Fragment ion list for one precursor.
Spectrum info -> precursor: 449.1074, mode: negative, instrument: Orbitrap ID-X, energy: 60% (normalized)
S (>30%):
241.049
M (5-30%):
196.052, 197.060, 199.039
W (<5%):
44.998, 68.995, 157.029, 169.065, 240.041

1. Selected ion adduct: [M+HCOO]-
2. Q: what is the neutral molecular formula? C20H20O9
3. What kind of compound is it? Phenylpropanoids and polyketides / 2-arylbenzofuran flavonoids
4. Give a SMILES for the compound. OCC1OC(Oc2cc(O)cc(-c3cc4ccc(O)cc4o3)c2)C(O)C(O)C1O
5. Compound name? MMGP
6. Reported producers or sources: Morus alba, Morus insignis
